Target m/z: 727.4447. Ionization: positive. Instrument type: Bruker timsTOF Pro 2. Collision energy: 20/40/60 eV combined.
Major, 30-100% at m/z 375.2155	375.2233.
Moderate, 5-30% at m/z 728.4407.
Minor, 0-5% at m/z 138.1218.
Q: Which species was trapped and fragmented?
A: [2M+Na]+
Q: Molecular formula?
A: C21H28N4O
